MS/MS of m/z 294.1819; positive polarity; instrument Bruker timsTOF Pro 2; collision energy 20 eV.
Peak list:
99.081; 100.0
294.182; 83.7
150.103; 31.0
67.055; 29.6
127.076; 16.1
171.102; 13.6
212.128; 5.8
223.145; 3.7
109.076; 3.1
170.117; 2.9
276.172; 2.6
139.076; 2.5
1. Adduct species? [M+H]+
2. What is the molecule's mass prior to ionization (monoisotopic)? 293.1739
3. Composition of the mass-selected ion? C15H24N3O3+
4. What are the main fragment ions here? 171.102 C9H15O3+, 150.103 C8H12N3+, 127.076 C7H11O2+, 99.081 C6H11O+, 67.055 C5H7+
5. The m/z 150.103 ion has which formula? C8H12N3+
6. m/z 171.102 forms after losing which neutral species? C6H9N3
7. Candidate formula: C15H23N3O3
8. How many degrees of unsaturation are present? 6
9. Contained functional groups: amide; methoxy; morpholine; pyrazole
10. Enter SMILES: COCC1(C(=O)N2CCOC(c3cnn(C)c3)C2)CCC1
